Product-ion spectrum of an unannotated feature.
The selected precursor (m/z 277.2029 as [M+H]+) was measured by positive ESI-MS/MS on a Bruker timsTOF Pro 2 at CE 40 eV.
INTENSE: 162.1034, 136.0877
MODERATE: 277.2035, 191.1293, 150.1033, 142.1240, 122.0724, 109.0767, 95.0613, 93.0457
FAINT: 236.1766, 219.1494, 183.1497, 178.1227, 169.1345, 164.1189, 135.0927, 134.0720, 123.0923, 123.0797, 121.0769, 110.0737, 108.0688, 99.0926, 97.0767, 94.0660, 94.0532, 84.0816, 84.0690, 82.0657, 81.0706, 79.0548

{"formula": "C15H24N4O", "smiles": "Cc1nccc(N2CCN(CCC3CCCO3)CC2)n1"}
